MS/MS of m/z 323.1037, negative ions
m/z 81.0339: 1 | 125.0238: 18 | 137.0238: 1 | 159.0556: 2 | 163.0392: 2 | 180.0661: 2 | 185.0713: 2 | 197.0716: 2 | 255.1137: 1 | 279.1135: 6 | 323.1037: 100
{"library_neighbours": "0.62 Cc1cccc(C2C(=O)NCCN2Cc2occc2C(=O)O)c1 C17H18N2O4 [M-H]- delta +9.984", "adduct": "[M-H]-", "formula": "C18H16N2O4", "precursor_ion": "C18H15N2O4-", "smiles": "c1(C(=O)N2CC(Oc3cc(C)oc(=O)c3)C2)ccc2[nH]ccc2c1", "instrument": "Orbitrap ID-X", "collision_energy": "NCE 20"}
